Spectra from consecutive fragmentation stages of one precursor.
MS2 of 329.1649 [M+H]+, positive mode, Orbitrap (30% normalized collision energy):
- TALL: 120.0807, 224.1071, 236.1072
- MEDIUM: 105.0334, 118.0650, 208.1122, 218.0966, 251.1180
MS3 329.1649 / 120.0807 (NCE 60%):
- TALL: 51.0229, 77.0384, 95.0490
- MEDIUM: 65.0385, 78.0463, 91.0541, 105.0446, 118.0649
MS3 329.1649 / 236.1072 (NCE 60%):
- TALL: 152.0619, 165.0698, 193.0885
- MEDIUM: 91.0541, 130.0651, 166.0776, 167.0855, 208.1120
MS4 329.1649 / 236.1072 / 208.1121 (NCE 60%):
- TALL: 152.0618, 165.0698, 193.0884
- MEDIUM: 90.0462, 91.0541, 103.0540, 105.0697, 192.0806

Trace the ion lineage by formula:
C22H21N2O+, minus C14H11NO gives C8H10N+
C22H21N2O+, minus C6H7N gives C16H14NO+, minus CO gives C15H14N+
Write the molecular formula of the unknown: C22H20N2O. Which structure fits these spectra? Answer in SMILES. O=C(c1ccccc1)C1N(c2ccccc2)CCN1c1ccccc1. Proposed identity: (1,3-Diphenyl-2-imidazolidinyl)(phenyl)methanone.
